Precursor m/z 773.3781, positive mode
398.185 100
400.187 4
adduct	[2M+Na]+
formula	C23H25N3O2
precursor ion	C46H50N6NaO4+
rdbe	13
instrument	Bruker timsTOF Pro 2
collision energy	20/40/60 eV combined
ccs	278.1
